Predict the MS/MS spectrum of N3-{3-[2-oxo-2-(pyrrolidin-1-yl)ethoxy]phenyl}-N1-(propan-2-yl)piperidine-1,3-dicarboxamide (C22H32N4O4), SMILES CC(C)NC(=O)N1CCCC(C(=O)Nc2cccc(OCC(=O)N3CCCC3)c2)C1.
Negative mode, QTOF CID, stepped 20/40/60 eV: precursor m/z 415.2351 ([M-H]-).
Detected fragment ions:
strong (>30%): 330.184
medium (5-30%): 134.025 218.106 219.114
weak (<5%): 107.038 148.040 217.099 259.109 415.235
Ion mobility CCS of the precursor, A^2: 201.8
